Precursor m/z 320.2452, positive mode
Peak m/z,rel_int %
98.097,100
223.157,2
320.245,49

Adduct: [M+H]+
Neutral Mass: 319.2372
Candidate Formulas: C17H29N5O (+2.2 ppm), C16H34ClN3O (-3.5 ppm), C16H33NO5 (+6.4 ppm); 7 CHNOPSFCl formulas within 10 ppm
Formula: C17H29N5O
Fragments: 98.097 C6H12N+
Groups: amide; tertiary amine; piperidine; pyrimidine
Smiles: CNc1nc(C)cc(C(=O)N(CC(C)C)C2CCN(C)CC2)n1
Instrument: Bruker timsTOF Pro 2
Collision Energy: 20 eV
Ccs: 181.8
